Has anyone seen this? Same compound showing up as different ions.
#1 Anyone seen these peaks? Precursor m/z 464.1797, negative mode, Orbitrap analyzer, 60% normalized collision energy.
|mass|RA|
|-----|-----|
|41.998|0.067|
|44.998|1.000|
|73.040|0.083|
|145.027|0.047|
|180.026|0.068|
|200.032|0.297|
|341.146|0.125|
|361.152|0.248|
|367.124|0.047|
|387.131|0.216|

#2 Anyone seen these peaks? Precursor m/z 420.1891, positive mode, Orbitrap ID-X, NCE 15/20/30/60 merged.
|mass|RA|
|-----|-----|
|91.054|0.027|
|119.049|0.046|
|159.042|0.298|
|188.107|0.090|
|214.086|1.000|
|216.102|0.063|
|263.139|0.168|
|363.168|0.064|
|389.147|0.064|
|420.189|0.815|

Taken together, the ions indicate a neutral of 419.1815 from 464.1797 as [M+HCOO]-; 419.1818 from 420.1891 as [M+H]+.
Question: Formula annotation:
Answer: C22H24F3N3O2
Question: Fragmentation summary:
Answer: from the [M+HCOO]- precursor, 387.131 C21H18F3N2O2-, 145.027 C7H4F3-, 73.040 C2H5N2O-, 41.998 CNO-
Question: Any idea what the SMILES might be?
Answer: C(NC(=O)c1cccc(C2CCCN(C(=O)NC)C2)c1)c1ccc(C(F)(F)F)cc1
Question: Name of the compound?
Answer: N-METHYL-3-[3-({[4-(TRIFLUOROMETHYL)PHENYL]METHYL}CARBAMOYL)PHENYL]PIPERIDINE-1-CARBOXAMIDE
